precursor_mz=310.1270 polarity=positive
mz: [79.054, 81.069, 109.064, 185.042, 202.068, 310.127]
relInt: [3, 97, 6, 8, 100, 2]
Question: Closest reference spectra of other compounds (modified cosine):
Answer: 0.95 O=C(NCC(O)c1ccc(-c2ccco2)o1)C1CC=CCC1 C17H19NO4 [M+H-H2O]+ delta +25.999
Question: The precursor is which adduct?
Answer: [M+H-H2O]+
Question: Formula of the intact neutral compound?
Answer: C19H21NO2S
Question: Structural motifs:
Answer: amide; alcohol; benzene ring; thiophene
Question: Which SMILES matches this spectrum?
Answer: c1cc(C(O)CNC(=O)C2CC=CCC2)ccc1-c1cccs1
Question: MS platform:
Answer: Orbitrap ID-X
Question: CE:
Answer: NCE 30
